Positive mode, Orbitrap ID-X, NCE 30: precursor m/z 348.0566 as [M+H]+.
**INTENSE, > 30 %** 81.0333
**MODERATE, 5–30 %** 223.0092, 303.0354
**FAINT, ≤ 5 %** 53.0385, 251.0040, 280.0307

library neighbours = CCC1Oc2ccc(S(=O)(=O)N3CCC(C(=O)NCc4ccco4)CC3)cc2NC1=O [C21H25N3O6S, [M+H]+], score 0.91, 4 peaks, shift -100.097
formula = C16H14ClN3O2S
smiles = O=C(Cc1csc(Nc2cccc(Cl)c2)n1)NCc1ccco1
